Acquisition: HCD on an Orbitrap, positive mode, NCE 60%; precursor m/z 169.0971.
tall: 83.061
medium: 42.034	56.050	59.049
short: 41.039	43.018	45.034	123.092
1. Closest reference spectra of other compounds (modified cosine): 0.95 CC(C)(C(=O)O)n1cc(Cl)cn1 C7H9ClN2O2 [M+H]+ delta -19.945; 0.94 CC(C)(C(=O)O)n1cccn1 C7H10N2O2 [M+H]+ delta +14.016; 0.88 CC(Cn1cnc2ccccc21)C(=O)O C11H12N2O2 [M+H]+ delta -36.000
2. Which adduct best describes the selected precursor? [M+H]+
3. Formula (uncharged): C8H12N2O2
4. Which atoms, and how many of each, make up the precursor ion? C8H13N2O2+
5. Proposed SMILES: Cc1ccn(C(C)(C)C(=O)O)n1
